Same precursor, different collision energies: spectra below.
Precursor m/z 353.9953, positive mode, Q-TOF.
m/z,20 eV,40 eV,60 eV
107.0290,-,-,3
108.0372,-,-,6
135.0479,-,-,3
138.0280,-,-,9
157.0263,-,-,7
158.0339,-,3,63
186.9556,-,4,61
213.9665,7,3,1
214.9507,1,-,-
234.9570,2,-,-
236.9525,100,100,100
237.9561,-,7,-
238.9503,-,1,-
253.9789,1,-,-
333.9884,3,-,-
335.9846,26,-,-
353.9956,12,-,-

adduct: [M+H]+
fragments: 335.9846 C12H10BrF3NO2+; 236.9525 C8H5BrF3+; 186.9556 C7H5BrF+; 158.0339 C8H5F3+
formula: C12H11BrF3NO3
smiles: CC(C(=O)O)C(=O)NCc1ccc(Br)cc1C(F)(F)F
